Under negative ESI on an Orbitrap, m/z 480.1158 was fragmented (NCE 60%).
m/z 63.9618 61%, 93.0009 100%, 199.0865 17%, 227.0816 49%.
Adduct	[M+Cl]-
Formula	C22H24FN3O4S
Groups	amide; lactam; aniline nitrogen; sulfonamide; benzene ring; aryl fluoride
Smiles	CCS(=O)(=O)N1CCCc2cc(NC(=O)C3CC(=O)N(c4ccc(F)cc4)C3)ccc21
